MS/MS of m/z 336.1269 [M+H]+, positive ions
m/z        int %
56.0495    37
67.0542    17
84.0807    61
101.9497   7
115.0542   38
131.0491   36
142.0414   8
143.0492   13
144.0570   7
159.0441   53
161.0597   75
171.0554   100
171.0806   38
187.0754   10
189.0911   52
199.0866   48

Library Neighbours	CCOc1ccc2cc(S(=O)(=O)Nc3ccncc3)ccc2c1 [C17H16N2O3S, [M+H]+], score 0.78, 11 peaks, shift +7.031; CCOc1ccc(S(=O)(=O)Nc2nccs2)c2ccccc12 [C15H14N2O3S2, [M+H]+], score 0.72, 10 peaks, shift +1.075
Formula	C17H21NO4S
Precursor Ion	C17H22NO4S+
Groups	sulfonamide, benzene ring
Smiles	c1(OCC)ccc2cc(S(=O)(=O)NCC3CCCO3)ccc2c1
Instrument	Orbitrap ID-X
Collision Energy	NCE 60%
